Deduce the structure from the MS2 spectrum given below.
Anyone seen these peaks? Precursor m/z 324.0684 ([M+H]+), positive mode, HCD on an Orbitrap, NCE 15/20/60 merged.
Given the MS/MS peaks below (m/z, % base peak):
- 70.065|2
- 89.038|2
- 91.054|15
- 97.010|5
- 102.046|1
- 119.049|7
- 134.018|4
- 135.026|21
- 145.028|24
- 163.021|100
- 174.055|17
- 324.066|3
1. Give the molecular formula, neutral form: C18H13NO3S
2. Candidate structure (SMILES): O=C(NCc1cc(-c2ccco2)cs1)c1cc2ccccc2o1
